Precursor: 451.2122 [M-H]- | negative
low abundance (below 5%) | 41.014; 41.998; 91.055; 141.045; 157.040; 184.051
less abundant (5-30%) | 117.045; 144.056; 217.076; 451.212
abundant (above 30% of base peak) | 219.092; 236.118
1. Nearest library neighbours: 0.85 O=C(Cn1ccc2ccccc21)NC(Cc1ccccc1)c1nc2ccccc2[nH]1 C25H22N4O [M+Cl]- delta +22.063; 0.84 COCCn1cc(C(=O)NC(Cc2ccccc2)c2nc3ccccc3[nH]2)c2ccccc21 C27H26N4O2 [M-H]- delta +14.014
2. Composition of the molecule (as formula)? C28H28N4O2
3. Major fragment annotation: 236.118 C15H14N3-, 219.092 C15H11N2-, 217.076 C15H9N2-, 184.051 C10H6N3O-, 144.056 C8H6N3-, 141.045 C9H5N2-, 117.045 C7H5N2-, 41.998 CNO-
4. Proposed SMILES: CC(C)C(C(=O)NC(Cc1ccccc1)c1nc2ccccc2[nH]1)N1Cc2ccccc2C1=O
5. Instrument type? Orbitrap ID-X, MSn scans merged into one pseudo-MS2
6. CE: merged NCE 20/40/45/60
